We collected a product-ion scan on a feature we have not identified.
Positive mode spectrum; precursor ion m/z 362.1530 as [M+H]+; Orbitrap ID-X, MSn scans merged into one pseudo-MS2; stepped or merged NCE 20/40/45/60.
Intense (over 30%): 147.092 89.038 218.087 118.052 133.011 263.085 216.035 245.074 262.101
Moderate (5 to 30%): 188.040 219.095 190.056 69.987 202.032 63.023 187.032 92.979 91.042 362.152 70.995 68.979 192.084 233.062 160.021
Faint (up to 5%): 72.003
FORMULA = C18H23N3O3S
SMILES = CCCc1cc(-c2nc(CC(=O)NC(C(=O)O)C(C)C)cs2)ccn1
